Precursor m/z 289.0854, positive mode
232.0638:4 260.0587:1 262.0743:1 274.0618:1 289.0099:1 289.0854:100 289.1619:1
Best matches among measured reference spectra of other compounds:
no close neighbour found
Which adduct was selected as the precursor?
[M+H]+
Possible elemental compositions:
C14H13ClN4O (+1.2 ppm), C14H12F4O2 (+2.7 ppm), C11H14ClFN4O2 (-2.8 ppm); 23 CHNOPSFCl formulas within 5 ppm
Elemental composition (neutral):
C14H13ClN4O
Write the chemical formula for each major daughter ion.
232.0638 C12H11ClN3+
List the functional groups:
lactam, aniline nitrogen, benzene ring, pyrimidine, aryl chloride
Top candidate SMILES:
c12ccc(C)cc1C(=O)N(C)c1cnc(Cl)nc1N2C
Instrument:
Orbitrap ID-X
Energy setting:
NCE 20
